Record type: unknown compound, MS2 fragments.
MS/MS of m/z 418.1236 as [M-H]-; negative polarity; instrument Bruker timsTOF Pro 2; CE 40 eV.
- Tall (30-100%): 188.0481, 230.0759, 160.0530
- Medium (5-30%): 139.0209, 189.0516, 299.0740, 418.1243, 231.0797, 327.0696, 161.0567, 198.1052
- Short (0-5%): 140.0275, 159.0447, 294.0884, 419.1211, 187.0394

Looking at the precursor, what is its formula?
C23H20N3O3S-
Fragment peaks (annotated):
327.0696 C16H13N3O3S-; 230.0759 C12H12N3S-; 198.1052 C12H12N3-
What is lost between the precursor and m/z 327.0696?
C7H7
Which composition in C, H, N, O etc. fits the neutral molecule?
C23H21N3O3S
Record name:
4-{[(4-benzyl-5-cyclopropyl-4H-1,2,4-triazol-3-yl)sulfanyl]methyl}-7-hydroxy-8-methyl-2H-chromen-2-one
Can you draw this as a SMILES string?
Cc1c(O)ccc2c(CSc3nnc(C4CC4)n3Cc3ccccc3)cc(=O)oc12
